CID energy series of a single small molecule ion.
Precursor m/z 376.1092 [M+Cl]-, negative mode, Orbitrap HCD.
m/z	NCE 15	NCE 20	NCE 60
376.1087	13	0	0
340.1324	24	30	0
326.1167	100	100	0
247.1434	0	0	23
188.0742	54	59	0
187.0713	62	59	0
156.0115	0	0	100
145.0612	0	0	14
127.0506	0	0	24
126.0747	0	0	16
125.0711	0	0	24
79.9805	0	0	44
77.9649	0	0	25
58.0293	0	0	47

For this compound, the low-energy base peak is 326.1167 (C14H20N3O4S-) and the high-energy base peak is 156.0115 (C6H6NO2S-).
Determine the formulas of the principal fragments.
340.1324 C15H22N3O4S-; 326.1167 C14H20N3O4S-; 247.1434 C14H19N2O2-; 156.0115 C6H6NO2S-; 125.0711 C6H9N2O-; 79.9805 H2NO2S-; 77.9649 NO2S-; 58.0293 C2H4NO-
Anyone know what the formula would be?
C15H23N3O4S
What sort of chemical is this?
Benzenesulfonamides
Which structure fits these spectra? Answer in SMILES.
C1CCN(CC)C1CNC(=O)c1cc(S(N)(=O)=O)ccc1OC
What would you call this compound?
Levosulpiride
